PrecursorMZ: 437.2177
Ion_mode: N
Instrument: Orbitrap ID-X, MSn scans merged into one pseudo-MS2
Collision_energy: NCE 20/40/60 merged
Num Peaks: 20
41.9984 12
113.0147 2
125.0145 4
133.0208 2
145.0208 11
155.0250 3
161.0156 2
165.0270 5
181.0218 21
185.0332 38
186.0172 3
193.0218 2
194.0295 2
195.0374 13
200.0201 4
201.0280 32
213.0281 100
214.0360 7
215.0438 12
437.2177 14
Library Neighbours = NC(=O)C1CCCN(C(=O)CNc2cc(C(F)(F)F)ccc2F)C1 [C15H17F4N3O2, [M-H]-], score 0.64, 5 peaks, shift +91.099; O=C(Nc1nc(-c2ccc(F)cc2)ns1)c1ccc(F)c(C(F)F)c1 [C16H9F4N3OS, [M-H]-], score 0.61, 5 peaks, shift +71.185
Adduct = [M-H]-
Neutral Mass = 438.2243
Formula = C22H29F3N4O2
Precursor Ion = C22H28F3N4O2-
Groups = amide, lactam, tertiary amine, benzene ring, piperidine, trifluoromethyl
Smiles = CC(C(=O)N1CC(=O)Nc2cc(C(F)(F)F)ccc21)N1CCCC2(CCN(C)CC2)C1
